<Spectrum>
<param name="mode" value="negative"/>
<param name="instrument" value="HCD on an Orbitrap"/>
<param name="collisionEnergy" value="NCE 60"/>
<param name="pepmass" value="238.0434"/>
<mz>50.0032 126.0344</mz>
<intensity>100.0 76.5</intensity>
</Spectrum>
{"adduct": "[M-H]-", "formula": "C10H7F2N3O2", "precursor_ion": "C10H6F2N3O2-", "smiles": "O=C(O)c1nnn(-c2ccccc2)c1C(F)F"}
